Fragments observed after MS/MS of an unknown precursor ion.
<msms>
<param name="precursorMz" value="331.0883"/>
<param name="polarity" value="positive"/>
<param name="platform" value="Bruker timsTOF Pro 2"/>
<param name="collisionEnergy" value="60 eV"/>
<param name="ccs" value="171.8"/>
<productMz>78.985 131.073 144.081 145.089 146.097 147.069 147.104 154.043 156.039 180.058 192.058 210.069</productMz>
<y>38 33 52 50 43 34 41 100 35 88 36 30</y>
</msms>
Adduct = [M+H]+
Formula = C14H19ClN2O3S
Groups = amide; sulfonamide; benzene ring; aryl chloride
Smiles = Cc1cc(Cl)cc2c1N(C(=O)CN(C)S(C)(=O)=O)CCC2
